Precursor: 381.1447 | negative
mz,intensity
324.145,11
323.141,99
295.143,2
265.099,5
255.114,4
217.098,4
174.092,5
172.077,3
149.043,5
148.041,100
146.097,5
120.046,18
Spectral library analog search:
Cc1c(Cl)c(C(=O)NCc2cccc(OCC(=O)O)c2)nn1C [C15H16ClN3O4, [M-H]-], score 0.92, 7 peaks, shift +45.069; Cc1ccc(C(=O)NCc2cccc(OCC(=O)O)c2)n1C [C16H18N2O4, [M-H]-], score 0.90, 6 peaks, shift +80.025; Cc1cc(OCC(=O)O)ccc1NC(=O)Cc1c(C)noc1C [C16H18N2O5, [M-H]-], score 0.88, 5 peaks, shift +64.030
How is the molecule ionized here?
[M-H]-
Which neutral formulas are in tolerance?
C10H26F3N6O2PS (-2.1 ppm), C21H22N2O5 (-2.3 ppm), C13H26F4N2O4S (-7.8 ppm); 108 CHNOPSFCl formulas within 10 ppm
Which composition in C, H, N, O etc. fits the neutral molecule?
C21H22N2O5
Which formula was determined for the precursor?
C21H21N2O5-
Suggested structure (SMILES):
O=C1CCCN1c1ccc(C)cc1C(=O)NCc1cccc(OCC(=O)O)c1
Instrument:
Bruker timsTOF Pro 2
Which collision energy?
40 eV
CCS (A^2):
192.4
